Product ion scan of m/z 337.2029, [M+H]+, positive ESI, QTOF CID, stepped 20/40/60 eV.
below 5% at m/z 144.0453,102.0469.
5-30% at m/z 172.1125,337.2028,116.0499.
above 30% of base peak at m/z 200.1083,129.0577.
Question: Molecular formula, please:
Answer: C20H24N4O
Question: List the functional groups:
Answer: amide, benzene ring, indole, pyrrolidine, pyrazole
Question: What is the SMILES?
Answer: CC(C)Cn1ccc2c(C(=O)N3CCCC3c3ccn[nH]3)cccc21
Question: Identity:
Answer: 1-(2-methylpropyl)-4-[2-(1H-pyrazol-5-yl)pyrrolidine-1-carbonyl]-1H-indole
